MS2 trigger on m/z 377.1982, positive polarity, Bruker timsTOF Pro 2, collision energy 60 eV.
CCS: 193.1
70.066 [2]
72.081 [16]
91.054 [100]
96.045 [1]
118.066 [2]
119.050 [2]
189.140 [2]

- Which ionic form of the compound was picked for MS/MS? [M+H]+
- Possible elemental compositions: C22H24N4O2 (+2.7 ppm), C22H32OS2 (+3.9 ppm), C19H25F5N2 (-7.6 ppm); 68 CHNOPSFCl formulas within 10 ppm
- Elemental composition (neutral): C22H24N4O2
- For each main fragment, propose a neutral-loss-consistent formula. 91.054 C7H7+, 72.081 C4H10N+
- Class-specific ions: 91.054 = benzyl/tropylium; 70.066 = pyrrolinium (proline/pyrrolidine immonium)
- Putative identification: 1-benzyl-3-[methyl({[5-(2-methylphenyl)-1,2,4-oxadiazol-3-yl]methyl})amino]pyrrolidin-2-one
- Enter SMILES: C1CC(N(C)Cc2noc(-c3ccccc3C)n2)C(=O)N1Cc1ccccc1
